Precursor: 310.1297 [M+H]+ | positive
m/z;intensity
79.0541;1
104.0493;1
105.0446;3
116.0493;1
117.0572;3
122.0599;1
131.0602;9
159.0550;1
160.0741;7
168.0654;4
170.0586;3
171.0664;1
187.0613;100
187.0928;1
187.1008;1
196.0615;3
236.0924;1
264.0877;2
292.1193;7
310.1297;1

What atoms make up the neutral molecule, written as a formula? C16H15N5O2. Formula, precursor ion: C16H16N5O2+. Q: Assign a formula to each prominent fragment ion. 292.1193 C16H14N5O+; 187.0613 C9H7N4O+; 160.0741 C8H8N4+. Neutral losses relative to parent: H2O (water) to 292.1193. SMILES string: O=C(Nc1cn[nH]c1-c1ccccn1)c1noc2c1CCCC2. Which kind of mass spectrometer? Orbitrap ID-X. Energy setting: NCE 45.
